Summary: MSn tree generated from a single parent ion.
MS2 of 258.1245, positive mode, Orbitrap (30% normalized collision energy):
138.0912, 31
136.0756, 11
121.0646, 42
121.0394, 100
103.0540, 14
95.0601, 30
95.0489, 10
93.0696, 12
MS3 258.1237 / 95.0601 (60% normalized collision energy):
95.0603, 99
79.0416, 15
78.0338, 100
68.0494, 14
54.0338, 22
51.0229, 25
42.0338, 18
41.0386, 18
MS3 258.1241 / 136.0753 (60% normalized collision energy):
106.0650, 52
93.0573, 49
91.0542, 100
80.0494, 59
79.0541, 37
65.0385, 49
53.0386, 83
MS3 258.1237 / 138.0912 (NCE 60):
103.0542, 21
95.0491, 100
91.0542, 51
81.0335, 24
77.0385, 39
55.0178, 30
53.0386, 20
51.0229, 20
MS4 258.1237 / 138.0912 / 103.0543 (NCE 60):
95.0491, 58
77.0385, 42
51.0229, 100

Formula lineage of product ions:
C14H16N3O2+, minus C9H9NO2 gives C5H7N2+
C14H16N3O2+, minus C6H6N2O gives C8H10NO+
C14H16N3O2+, minus C6H4N2O gives C8H12NO+, minus H5NO gives C8H7+
{"adduct": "[M+H]+", "formula": "C14H15N3O2", "smiles": "O=C(Nc1ccncc1)N1CCCC1c1ccco1", "name": "2-(furan-2-yl)-N-(pyridin-4-yl)pyrrolidine-1-carboxamide"}
